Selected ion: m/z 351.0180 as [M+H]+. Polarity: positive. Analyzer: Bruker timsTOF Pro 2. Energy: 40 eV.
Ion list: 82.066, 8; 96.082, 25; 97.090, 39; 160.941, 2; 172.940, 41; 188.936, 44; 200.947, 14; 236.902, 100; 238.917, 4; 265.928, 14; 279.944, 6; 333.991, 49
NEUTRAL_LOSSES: H3N (ammonia) to 333.991. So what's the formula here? C12H16BrFN2O2S. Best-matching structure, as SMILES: NCC1CCN(S(=O)(=O)c2c(F)cccc2Br)CC1. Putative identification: 1-[1-(2-bromo-6-fluorobenzenesulfonyl)piperidin-4-yl]methanamine.
